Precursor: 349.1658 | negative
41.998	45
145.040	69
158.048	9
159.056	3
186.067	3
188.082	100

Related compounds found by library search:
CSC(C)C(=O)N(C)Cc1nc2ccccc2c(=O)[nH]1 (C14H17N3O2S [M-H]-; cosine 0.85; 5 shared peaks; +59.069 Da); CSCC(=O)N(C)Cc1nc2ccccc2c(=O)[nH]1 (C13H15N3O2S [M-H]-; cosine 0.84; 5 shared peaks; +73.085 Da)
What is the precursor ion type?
[M-H]-
Write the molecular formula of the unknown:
C20H22N4O2
Elemental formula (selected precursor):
C20H21N4O2-
Resolved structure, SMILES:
Cc1cccc(CCNC(=O)N(C)Cc2nc3ccccc3c(=O)[nH]2)c1
MS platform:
Orbitrap ID-X
CE:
60% (normalized)
